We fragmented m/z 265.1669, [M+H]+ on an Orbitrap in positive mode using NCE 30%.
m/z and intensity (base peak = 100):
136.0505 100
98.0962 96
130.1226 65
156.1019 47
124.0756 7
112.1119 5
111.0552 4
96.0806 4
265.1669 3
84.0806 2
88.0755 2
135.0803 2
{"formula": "C13H20N4O2", "name": "3-methoxy-3-methyl-N-(3-methylpyridazin-4-yl)piperidine-1-carboxamide", "smiles": "n1nccc(NC(=O)N2CCCC(C)(OC)C2)c1C"}
